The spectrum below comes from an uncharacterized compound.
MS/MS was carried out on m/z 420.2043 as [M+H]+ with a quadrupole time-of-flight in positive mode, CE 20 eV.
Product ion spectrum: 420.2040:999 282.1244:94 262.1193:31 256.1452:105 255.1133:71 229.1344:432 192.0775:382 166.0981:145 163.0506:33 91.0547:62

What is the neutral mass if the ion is [M+H]+? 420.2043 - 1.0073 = 419.1970 Da.
Even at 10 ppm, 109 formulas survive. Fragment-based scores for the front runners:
C20H26FN5O4 +0.3 ppm, 100%
C21H30N3O4P -0.9 ppm, 100%
C16H31ClN7O2P +1.2 ppm, 100%
C15H27ClFN9O2 +2.4 ppm, 100%
C23H25N5O3 +3.1 ppm, 100%
Fragment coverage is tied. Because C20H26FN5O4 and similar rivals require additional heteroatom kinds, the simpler C23H25N5O3 is chosen (+3.1 ppm; RDBE 14).
Fragment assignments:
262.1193 C13H16N3O3+, loss of C10H10N2
256.1452 C15H18N3O+, loss of C8H8N2O2
255.1133 C15H15N2O2+, loss of C8H11N3O
229.1344 C14H17N2O+, loss of C9H9N3O2
192.0775 C9H10N3O2+, loss of C14H16N2O
166.0981 C8H12N3O+, loss of C15H14N2O2
163.0506 C8H7N2O2+, loss of C15H19N3O
91.0547 C7H7+, loss of C16H19N5O3; benzyl/tropylium
Fragment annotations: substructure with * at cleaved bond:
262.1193 *C1OCCC1C(=O)Nc1cc(C(=O)N(C)C)ccn1
255.1133 *C(=O)C1CCOC1c1ccnn1Cc1ccccc1
229.1344 *C1CCOC1c1ccnn1Cc1ccccc1
192.0775 *C(=O)Nc1cc(C(=O)N(C)C)ccn1
Best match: c1ccccc1Cn1nccc1C1OCCC1C(=O)Nc1cc(C(=O)N(C)C)ccn1 [C23H25N5O3]
